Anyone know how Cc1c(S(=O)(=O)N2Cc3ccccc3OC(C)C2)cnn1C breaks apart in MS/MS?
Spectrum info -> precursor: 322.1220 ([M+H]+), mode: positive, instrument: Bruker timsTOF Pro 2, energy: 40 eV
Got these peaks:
strong (>30%): 159.023
medium (5-30%): 95.061 [C5H7N2+] 96.069 [C5H8N2+] 97.077 [C5H9N2+] 107.050 [C7H7O+] 111.056 162.092 [C10H12NO+] 216.080 [C8H14N3O2S+]
Ion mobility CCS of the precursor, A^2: 165.8
